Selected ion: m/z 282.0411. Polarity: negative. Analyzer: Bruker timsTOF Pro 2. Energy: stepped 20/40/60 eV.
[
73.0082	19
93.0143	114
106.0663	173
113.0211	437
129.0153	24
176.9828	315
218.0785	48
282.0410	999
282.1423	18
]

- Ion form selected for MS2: [M-H]-
- What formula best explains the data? C13H11F2NO2S
- Which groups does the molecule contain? aniline nitrogen, sulfonamide, benzene ring, aryl fluoride
- Translate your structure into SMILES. Cc1ccccc1NS(=O)(=O)c1ccc(F)c(F)c1
